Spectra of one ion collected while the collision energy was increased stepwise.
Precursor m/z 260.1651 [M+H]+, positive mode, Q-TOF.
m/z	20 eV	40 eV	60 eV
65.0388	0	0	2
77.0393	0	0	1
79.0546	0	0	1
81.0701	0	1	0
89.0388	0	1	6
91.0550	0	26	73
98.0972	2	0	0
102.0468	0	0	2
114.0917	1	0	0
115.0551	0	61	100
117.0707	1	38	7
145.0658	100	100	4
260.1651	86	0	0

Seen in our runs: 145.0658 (C10H9O+) tops the low-energy scan, 115.0551 (C9H7+) tops the high-energy scan.
FRAGMENTS: 145.0658 C10H9O+, 117.0707 C9H9+, 115.0551 C9H7+, 91.0550 C7H7+
FORMULA: C16H21NO2
SMILES: O=C(c1cccc(C2CC2)c1)N1CCC(CO)CC1
